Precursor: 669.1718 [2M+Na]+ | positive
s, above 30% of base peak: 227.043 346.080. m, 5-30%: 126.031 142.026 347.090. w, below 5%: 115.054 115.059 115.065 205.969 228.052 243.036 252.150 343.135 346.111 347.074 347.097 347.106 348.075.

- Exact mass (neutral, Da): 323.0906
- What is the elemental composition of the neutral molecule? C17H13N3O4
- What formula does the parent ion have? C34H26N6NaO8+
- What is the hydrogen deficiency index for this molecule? 13
- Output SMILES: O=C(Nc1nonc1-c1ccccc1)C1COc2ccccc2O1
- MS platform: Bruker timsTOF Pro 2
- CE: 60 eV
- CCS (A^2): 252.2
